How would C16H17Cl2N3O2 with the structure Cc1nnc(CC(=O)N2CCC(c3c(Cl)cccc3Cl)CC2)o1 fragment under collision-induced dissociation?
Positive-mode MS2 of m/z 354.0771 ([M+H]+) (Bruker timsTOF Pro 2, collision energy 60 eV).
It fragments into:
158.9767 (100, C7H5Cl2+), 143.0859 (79, C11H11+), 142.0779 (39, C11H10+), 163.0314 (30, C10H8Cl+), 128.0626 (29, C10H8+), 150.0234 (26, C9H7Cl+), 141.0703 (21, C11H9+), 115.0548 (19, C9H7+), 149.0158 (16, C9H6Cl+), 178.0554 (14, C11H11Cl+), 184.9922 (11, C9H7Cl2+), 123.0001 (6, C7H4Cl+)
